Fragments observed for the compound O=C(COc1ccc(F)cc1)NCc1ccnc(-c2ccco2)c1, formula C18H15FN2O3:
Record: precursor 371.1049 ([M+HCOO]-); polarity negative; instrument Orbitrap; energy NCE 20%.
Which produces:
strong (>30%): 44.9976 111.0245 325.0981
medium (5-30%): 267.0928
weak (<5%): 213.0661 214.0501
